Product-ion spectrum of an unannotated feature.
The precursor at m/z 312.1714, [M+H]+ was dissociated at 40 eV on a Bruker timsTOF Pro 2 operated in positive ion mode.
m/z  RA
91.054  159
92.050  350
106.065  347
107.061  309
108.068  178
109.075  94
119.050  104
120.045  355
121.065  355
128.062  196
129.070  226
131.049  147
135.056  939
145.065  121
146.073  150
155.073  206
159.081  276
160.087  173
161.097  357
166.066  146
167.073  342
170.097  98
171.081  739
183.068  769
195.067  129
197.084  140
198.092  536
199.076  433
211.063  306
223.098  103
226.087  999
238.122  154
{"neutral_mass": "311.1634", "formula": "C18H21N3O2", "rdbe": "10", "groups": "amide; methoxy; primary amine; benzene ring; pyridine; pyrrolidine", "smiles": "c1cc(C2CCCN2C(=O)c2ccnc(CN)c2)ccc1OC"}
